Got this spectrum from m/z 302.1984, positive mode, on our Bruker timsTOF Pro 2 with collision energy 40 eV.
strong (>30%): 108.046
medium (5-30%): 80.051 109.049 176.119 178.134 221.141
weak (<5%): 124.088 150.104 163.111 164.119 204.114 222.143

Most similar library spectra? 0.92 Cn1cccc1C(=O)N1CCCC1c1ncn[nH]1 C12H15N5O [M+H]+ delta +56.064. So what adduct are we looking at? [M+H]+. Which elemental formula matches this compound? C16H23N5O. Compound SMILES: C1CCCN(C(=O)c2cccn2C)C1c1n[nH]c(C(C)C)n1.
